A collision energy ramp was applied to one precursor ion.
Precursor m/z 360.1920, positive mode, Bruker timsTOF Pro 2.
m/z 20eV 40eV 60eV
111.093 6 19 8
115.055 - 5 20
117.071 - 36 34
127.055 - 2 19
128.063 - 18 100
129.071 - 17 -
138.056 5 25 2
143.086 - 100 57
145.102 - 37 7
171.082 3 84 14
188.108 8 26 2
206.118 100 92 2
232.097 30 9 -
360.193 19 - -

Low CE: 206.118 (C12H16NO2+) most intense. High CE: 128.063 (C10H8+) most intense.
Question: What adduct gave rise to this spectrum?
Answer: [M+H]+
Question: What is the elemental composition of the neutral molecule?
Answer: C19H25N3O4
Question: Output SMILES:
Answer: NC(=O)C1CCC(NC(=O)N2CCC(c3ccccc3C(=O)O)CC2)C1
